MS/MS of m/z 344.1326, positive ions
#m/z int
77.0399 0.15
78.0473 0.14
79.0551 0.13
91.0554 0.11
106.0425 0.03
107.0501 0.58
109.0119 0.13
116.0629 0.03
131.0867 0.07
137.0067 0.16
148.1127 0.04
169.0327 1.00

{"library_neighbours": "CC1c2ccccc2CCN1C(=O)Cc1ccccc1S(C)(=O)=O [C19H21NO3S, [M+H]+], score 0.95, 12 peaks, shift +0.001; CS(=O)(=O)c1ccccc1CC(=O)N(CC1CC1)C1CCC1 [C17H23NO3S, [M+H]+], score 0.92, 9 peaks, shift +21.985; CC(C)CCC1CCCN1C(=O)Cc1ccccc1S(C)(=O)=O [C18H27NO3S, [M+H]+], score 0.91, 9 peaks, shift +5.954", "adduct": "[M+H]+", "neutral_mass": "343.1242", "candidate_formulas": "C19H21NO3S (+3.2 ppm), C13H22N5O2PS (+6.2 ppm), C16H17N5O4 (-8.0 ppm); 58 CHNOPSFCl formulas within 10 ppm", "formula": "C19H21NO3S", "fragments": "169.0327 C8H9O2S+, 137.0067 C7H5OS+, 77.0399 C6H5+", "diagnostic_ions": "91.0554 = benzyl/tropylium; 77.0399 = phenyl", "smiles": "CC1Cc2ccccc2CN1C(=O)Cc1ccccc1S(C)(=O)=O", "name": "2-(2-methanesulfonylphenyl)-1-(3-methyl-1,2,3,4-tetrahydroisoquinolin-2-yl)ethan-1-one", "instrument": "Bruker timsTOF Pro 2", "collision_energy": "60 eV", "ccs": "178.2"}
